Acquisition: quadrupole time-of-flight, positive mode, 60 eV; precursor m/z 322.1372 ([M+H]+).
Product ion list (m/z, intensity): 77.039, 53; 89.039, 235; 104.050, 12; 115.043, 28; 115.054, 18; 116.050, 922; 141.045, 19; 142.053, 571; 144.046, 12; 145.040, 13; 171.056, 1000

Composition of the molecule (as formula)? C16H17F2N3O2
Structure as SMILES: O=C(c1ccn(-c2ccccc2)n1)N1CCC(O)(C(F)F)CC1
